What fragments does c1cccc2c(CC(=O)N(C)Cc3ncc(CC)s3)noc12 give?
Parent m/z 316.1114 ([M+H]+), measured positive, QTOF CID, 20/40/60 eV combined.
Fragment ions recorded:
```text
65.039  3,
77.039  3 C6H5+,
99.027  26,
104.050  4 C7H6N+,
114.038  9 C5H8NS+,
126.038  100 C6H8NS+,
132.045  7 C8H6NO+,
133.029  3,
157.080  25 C7H13N2S+,
160.040  16 C9H6NO2+,
172.040  4 C10H6NO2+,
191.082  3 C10H11N2O2+,
203.082  2 C11H11N2O2+,
285.070  2 C15H13N2O2S+,
316.112  18 C16H18N3O2S+
```
